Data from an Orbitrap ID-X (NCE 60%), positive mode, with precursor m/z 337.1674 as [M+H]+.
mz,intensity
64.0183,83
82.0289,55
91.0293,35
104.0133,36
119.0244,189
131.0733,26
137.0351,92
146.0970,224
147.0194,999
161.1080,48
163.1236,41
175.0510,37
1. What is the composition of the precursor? C19H21N4O2+
2. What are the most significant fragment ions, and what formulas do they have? 147.0194 C7H3N2O2+; 146.0970 C10H12N+; 119.0244 C6H3N2O+
3. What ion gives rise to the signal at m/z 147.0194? C7H3N2O2+
4. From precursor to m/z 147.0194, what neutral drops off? C12H18N2
5. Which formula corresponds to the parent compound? C19H20N4O2
6. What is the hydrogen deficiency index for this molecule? 12
7. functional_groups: amide; pyridine; piperidine
8. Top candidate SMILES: CCc1noc2ncc(C(=O)N3CCC(c4ccccn4)CC3)cc12
